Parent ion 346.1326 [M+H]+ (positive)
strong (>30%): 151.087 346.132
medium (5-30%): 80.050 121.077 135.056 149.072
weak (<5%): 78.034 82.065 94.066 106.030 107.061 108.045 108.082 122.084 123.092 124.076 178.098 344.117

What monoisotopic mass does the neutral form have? 345.1244. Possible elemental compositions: C15H21ClFN3O3 (-0.6 ppm), C10H18F3N5O5 (-2.0 ppm), C17H25Cl2NO2 (-2.6 ppm), C18H20ClN3O2 (+2.7 ppm); 66 CHNOPSFCl formulas within 10 ppm. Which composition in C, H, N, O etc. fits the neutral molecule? C18H20ClN3O2. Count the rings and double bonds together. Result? 10. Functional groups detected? amide; benzene ring; pyridine; morpholine; aryl chloride. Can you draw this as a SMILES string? CN(C)c1ccc(C(=O)N2CCOC(c3ccc(Cl)cc3)C2)cn1. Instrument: Bruker timsTOF Pro 2. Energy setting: stepped 20/40/60 eV. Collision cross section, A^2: 182.1.
